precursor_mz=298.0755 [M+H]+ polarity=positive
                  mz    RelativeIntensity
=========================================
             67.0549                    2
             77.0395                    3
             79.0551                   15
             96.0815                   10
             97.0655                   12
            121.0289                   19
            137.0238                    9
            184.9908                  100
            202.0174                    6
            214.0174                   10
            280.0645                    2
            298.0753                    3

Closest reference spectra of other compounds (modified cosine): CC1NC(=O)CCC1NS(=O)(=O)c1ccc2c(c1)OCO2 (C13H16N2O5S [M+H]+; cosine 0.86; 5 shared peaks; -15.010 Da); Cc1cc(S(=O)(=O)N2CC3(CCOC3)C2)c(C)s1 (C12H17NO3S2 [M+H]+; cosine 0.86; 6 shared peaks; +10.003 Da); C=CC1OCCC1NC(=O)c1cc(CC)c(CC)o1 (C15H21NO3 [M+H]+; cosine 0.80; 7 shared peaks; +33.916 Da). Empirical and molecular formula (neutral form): C13H15NO5S. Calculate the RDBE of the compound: 7. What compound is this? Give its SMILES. OCC1C2CN(S(=O)(=O)c3ccc4c(c3)OCO4)CC12. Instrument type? Bruker timsTOF Pro 2. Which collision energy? 20 eV. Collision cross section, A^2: 164.3.
